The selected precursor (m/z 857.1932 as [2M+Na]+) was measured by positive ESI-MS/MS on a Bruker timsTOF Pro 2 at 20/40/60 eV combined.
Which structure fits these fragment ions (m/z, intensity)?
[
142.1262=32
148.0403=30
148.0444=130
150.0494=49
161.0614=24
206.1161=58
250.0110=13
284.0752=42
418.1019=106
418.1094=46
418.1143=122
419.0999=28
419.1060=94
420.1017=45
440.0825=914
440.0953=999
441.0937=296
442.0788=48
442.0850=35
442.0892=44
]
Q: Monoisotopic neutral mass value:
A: 417.1028
Q: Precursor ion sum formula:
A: C32H46N6NaO12S4+
Q: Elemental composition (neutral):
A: C16H23N3O6S2
Q: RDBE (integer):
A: 7
Q: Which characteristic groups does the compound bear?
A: amide, phenol, sulfonamide, benzene ring, pyrrolidine
Q: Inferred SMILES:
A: O=S(C)(=O)N1CCCC1C(=O)Nc1cc(S(=O)(=O)N2CCCC2)ccc1O
